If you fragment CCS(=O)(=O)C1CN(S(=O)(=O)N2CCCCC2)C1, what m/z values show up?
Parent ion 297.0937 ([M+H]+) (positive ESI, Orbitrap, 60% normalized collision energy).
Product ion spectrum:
intense (over 30%): 84.080. moderate (5 to 30%): 42.034,55.054,56.049. faint (up to 5%): 61.010,67.054,77.005,79.021,82.065,85.088.
